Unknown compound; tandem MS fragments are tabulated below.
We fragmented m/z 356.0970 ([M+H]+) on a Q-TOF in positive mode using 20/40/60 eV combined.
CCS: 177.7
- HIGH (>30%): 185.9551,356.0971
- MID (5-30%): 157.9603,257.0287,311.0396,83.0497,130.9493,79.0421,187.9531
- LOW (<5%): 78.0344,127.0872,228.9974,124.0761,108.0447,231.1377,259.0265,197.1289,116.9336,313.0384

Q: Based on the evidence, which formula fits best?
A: C15H22BrN3O2
Q: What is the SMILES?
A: CCN1CCN(C(=O)c2cc(Br)cn2C)CC12CCOC2
